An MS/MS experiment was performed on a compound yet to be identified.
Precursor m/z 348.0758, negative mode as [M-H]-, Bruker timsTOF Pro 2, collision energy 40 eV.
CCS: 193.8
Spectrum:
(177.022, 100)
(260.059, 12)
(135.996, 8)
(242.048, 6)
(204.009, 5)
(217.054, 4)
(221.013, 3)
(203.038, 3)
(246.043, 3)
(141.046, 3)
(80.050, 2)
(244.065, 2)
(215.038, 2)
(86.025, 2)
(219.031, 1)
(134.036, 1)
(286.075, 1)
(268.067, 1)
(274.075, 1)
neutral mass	349.0829
precursor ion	C16H15ClN3O4-
fragments	260.059 C13H11ClN3O-, 242.048 C13H9ClN3-, 177.022 C9H6ClN2-
formula	C16H16ClN3O4
rdbe	10
groups	carboxylic acid; amide; benzene ring; morpholine; pyrazole; aryl chloride
smiles	O=C(O)CC1CN(C(=O)c2cc(-c3ccc(Cl)cc3)n[nH]2)CCO1
